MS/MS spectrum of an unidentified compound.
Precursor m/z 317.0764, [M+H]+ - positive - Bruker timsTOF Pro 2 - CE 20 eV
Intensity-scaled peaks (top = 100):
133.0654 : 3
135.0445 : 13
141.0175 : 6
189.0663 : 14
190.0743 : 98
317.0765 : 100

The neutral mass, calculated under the [M+H]+ assumption, is 317.0764 - 1.0073 = 316.0691 Da.
Considering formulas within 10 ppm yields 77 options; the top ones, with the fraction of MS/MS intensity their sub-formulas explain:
C9H13FN8S2 +0.8 ppm, 100%
C15H12N2O6 -1.3 ppm, 100%
C16H13FN2O2S +3.0 ppm, 100%
C16H8N6O2 -5.5 ppm, 100%
Equally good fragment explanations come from C16H13FN2O2S and C15H12N2O6. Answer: C16H13FN2O2S, with +3.0 ppm error and RDBE 11.
Consistent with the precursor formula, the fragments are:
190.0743 C10H10N2O2+, loss of C6H4FS
189.0663 C10H9N2O2+, loss of C6H5FS
141.0175 C7H6FS+, loss of C9H8N2O2
Fragments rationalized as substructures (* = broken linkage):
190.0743 *Cc1nnc(-c2ccc(OC)cc2)o1
189.0663 *Cc1nnc(-c2ccc(OC)cc2)o1
141.0175 *CSc1ccc(F)cc1
Conclusion: 2-{[(4-fluorophenyl)sulfanyl]methyl}-5-(4-methoxyphenyl)-1,3,4-oxadiazole, C16H13FN2O2S, COc1ccc(-c2nnc(CSc3ccc(F)cc3)o2)cc1.
